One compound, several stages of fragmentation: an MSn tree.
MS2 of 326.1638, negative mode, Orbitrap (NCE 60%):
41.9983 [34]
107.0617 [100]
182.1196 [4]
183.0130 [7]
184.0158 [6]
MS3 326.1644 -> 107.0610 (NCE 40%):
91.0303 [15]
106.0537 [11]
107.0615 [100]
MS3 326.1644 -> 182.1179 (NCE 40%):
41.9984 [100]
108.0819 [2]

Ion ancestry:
C16H25ClN3O2- -(C10H18ClNO2)-> C6H7N2-
C16H25ClN3O2- -(C6H9ClN2)-> C10H16NO2-
1. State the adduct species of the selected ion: [M+Cl]-
2. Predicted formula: C16H25N3O2
3. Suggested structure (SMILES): C(=O)(Nc1ccncc1C)NC(C)(CO)C1CCCCC1
